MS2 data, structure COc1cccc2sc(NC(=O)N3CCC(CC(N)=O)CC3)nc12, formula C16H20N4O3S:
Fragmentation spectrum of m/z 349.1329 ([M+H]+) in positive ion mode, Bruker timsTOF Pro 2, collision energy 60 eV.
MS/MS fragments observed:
strong [30-100%]: 191.999 [C8H4N2O2S+]
medium [5-30%]: 207.023 [C9H7N2O2S+] 82.066 [C5H8N+] 126.092 [C7H12NO+] 81.071 [C6H9+] 136.009 [C6H4N2S+]
weak [0-5%]: 164.004 [C7H4N2OS+] 79.055 [C6H7+] 84.081 [C5H10N+] 109.066 [C7H9O+] 108.999
Ion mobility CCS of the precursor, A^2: 182.1
